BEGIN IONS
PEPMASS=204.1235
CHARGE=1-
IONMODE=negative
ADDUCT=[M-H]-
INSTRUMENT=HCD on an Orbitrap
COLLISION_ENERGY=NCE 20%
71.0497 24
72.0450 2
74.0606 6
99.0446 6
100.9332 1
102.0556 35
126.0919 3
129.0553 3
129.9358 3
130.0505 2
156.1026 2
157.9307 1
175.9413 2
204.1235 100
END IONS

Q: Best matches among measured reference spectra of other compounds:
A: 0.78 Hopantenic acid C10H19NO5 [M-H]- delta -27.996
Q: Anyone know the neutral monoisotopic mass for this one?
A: 205.1314
Q: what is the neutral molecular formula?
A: C9H19NO4
Q: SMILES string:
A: CC(C)(CO)C(O)C(=O)NCCCO
